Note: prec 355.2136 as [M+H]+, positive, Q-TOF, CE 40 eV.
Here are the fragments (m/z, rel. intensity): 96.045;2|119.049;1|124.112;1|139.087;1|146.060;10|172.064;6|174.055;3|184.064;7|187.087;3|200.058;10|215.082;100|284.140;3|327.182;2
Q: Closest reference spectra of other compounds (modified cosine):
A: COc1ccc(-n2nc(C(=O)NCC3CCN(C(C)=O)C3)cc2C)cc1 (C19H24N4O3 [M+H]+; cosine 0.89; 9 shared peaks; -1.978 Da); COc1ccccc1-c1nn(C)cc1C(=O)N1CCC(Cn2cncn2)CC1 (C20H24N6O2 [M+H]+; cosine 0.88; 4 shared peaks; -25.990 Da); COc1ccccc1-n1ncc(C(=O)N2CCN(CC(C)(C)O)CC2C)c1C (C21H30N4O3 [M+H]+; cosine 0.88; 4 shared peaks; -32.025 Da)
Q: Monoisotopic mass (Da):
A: 354.2056
Q: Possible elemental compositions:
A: C20H26N4O2 (+2.1 ppm), C19H30O6 (+5.9 ppm), C13H23FN10O (+6.5 ppm), C13H31FN6S2 (+7.8 ppm), C18H36Cl2O2 (-8.2 ppm); 39 CHNOPSFCl formulas within 10 ppm
Q: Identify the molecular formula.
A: C20H26N4O2
Q: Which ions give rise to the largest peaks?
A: 284.140 C16H18N3O2+; 215.082 C12H11N2O2+; 200.058 C11H8N2O2+; 184.064 C11H8N2O+; 172.064 C10H8N2O+
Q: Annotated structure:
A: c1cc(-n2nc(C(=O)N3CCC(N4CCCC4)C3)cc2C)ccc1OC
